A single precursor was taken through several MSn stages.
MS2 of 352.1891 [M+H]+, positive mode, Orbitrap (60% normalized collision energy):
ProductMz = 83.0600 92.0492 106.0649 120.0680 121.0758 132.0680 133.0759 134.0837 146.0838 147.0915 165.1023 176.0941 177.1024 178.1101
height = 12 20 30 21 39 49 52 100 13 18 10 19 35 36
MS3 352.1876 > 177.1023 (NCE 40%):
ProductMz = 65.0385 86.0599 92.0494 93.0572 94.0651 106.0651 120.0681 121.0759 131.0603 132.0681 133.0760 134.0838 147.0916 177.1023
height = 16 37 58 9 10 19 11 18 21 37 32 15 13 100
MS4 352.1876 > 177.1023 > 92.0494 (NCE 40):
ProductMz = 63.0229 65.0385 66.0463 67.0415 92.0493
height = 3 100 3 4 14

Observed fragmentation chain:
C18H22N7O+ -(C8H9N5)-> C10H13N2O+ -(C4H7NO)-> C6H6N+
formula	C18H21N7O
name	6-(4-methyl-1H-pyrazol-1-yl)-N-{[2-(morpholin-4-yl)pyridin-4-yl]methyl}pyrimidin-4-amine
smiles	Cc1cnn(-c2cc(NCc3ccnc(N4CCOCC4)c3)ncn2)c1
